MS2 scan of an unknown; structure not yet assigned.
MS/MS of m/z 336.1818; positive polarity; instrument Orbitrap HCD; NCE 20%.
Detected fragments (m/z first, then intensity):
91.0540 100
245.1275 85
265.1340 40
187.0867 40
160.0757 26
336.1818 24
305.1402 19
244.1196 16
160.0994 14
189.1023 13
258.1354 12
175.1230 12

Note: [M+H]+ assumed; M = 336.1818 - 1.0073 = 335.1745 Da.
Against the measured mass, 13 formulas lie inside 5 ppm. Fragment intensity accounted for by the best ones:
C19H21N5O -0.3 ppm, 100%
C11H23ClFN9 -1.1 ppm, 90%
C16H22FN5O2 -3.7 ppm, 100%
Equal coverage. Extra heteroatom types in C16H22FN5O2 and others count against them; C19H21N5O stands (-0.3 ppm, RDBE 12).
Top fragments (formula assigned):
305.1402 C18H17N4O+, loss of methylamine (CH5N)
258.1354 C13H16N5O+, loss of benzene (C6H6)
245.1275 C12H15N5O+, loss of C7H7
244.1196 C12H14N5O+, loss of toluene (C7H8)
91.0540 C7H7+, loss of C12H15N5O; benzyl/tropylium
Substructures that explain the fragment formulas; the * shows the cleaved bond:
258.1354 *CN(C)C(=O)c1n[nH]nc1Nc1ccc(C)c(C)c1
245.1275 *N(C)C(=O)c1n[nH]nc1Nc1ccc(C)c(C)c1
244.1196 *N(C)C(=O)c1n[nH]nc1Nc1ccc(C)c(C)c1
91.0540 *Cc1ccccc1
Compound: Cc1ccc(Nc2n[nH]nc2C(=O)N(C)Cc2ccccc2)cc1C; Formula: C19H21N5O
